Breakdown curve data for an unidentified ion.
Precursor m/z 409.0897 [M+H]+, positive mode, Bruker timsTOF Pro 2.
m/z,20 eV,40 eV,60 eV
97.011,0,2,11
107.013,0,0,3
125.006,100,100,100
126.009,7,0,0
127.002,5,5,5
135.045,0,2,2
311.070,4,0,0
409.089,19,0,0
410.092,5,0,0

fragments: 125.006 C6H5OS+; 97.011 C5H5S+
formula: C18H20N2O5S2
smiles: Cc1ccsc1C(=O)N1CCN(S(=O)(=O)c2ccc3c(c2)OCCO3)CC1
name: 1-(2,3-dihydro-1,4-benzodioxine-6-sulfonyl)-4-(3-methylthiophene-2-carbonyl)piperazine
